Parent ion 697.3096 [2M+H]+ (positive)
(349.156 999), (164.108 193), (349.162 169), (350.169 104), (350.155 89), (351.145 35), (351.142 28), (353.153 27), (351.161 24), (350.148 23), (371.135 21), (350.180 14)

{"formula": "C18H24N2O3S", "fragments": "164.108 C10H14NO+", "smiles": "N(CCS(=O)(=O)c1ccccc1)C(=O)c1cc(C)n(C(C)C)c1C", "name": "N-[2-(benzenesulfonyl)ethyl]-2,5-dimethyl-1-(propan-2-yl)-1H-pyrrole-3-carboxamide", "instrument": "Bruker timsTOF Pro 2", "collision_energy": "20 eV", "ccs": "266.1"}
